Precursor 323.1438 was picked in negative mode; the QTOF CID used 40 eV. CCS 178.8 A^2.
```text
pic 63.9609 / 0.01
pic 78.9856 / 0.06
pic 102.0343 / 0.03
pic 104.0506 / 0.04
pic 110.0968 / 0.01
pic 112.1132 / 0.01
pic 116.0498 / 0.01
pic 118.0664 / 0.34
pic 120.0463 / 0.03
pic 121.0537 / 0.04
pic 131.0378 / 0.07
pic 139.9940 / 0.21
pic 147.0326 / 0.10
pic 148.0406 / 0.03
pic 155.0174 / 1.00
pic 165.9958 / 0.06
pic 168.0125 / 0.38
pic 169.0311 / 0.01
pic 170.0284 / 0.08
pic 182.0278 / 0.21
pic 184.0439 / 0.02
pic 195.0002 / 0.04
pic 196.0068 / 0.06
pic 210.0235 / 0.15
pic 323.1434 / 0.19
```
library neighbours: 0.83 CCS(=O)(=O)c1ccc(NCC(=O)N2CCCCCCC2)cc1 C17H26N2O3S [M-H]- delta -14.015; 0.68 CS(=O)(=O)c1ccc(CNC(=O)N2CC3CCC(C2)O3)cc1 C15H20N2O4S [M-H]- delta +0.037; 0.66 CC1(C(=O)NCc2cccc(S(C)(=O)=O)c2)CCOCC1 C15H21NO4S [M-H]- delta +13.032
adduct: [M-H]-
formula: C16H24N2O3S
smiles: CS(=O)(=O)c1ccc(NCC(=O)N2CCCC(C)CC2)cc1
